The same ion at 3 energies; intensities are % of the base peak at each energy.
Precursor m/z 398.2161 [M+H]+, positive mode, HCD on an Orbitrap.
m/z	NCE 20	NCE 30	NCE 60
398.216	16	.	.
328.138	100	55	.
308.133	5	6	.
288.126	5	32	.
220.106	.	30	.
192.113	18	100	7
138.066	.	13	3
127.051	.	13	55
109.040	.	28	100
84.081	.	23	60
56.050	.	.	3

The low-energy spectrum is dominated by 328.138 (C14H17F3N5O+), the high-energy spectrum by 109.040 (C5H5N2O+).
1. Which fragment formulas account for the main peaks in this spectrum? 328.138 C14H17F3N5O+; 288.126 C14H15FN5O+; 220.106 C9H13F3N3+; 192.113 C10H14N3O+; 138.066 C6H8N3O+; 109.040 C5H5N2O+; 84.081 C5H10N+
2. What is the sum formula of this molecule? C19H26F3N5O
3. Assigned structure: CCC(CC)n1nc(C)cc1C(=O)N1CCCC(n2ccc(C(F)(F)F)n2)C1
